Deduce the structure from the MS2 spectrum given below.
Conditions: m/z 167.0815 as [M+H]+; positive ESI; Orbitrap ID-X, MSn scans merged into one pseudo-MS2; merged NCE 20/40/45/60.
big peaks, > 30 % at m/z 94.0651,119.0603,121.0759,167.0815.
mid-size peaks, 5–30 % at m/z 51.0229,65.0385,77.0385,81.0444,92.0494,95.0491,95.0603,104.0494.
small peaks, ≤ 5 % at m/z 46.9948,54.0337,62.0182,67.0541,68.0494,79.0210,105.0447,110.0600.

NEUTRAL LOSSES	CH2O2 (formic acid (or H2O + CO)) to 121.0759
FORMULA	C8H10N2O2
SMILES	O=C(O)C1CCn2cncc2C1
